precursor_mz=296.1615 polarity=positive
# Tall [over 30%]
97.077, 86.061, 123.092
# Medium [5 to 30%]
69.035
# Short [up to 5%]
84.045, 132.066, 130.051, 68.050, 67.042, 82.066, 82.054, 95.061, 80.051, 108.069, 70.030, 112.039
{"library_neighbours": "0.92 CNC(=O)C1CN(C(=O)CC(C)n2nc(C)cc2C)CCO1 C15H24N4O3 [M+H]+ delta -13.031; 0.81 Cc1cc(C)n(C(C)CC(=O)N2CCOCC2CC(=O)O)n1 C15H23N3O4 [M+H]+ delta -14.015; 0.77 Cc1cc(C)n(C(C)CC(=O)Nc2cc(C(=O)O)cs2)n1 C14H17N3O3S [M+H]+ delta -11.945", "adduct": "[M+H]+", "neutral_mass": "295.1532", "candidate_formulas": "C14H21N3O4 (+3.4 ppm), C9H22ClN7O2 (+6.3 ppm), C8H22N7O3P (+6.9 ppm), C14H22ClN5 (-7.3 ppm); 20 CHNOPSFCl formulas within 10 ppm", "formula": "C14H21N3O4", "rdbe": "6", "smiles": "Cc1cc(C)n(C(C)CC(=O)N2CCOC(C(=O)O)C2)n1", "instrument": "Bruker timsTOF Pro 2", "collision_energy": "60 eV", "ccs": "166.4"}
